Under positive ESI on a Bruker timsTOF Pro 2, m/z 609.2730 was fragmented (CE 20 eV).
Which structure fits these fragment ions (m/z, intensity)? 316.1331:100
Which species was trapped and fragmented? [2M+Na]+
Suggest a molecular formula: C16H20FNO3
